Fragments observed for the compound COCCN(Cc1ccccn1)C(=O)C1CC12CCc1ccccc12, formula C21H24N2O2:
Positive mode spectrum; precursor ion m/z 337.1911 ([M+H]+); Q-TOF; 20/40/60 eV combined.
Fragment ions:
- > 30 %: 128.062 [C10H8+], 135.092 [C8H11N2+], 167.118 [C9H15N2O+], 337.192 [C21H25N2O2+]
- 5–30 %: 92.050 [C6H6N+], 115.055 [C9H7+], 127.055 [C10H7+], 143.086 [C11H11+], 152.063 [C12H8+], 153.070 [C12H9+], 171.081 [C12H11O+], 305.166 [C20H21N2O+]
- ≤ 5 %: 80.050 [C5H6N+], 106.066 [C7H8N+], 118.066 [C8H8N+], 141.070 [C11H9+]
